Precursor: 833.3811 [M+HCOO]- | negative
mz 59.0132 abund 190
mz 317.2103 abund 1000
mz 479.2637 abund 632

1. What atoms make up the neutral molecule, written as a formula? C38H60O17
2. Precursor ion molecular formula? C39H61O19-
3. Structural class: Prenol lipids
4. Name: Dulcoside A
5. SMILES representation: OC1C(OC(=O)C2(C)CCCC3(C)C4CCC5(OC6OC(CO)C(O)C(O)C6OC6OC(C)C(O)C(O)C6O)CC4(CCC23)CC5=C)OC(CO)C(O)C1O
6. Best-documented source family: Asteraceae
7. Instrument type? Orbitrap ID-X
8. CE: NCE 60%
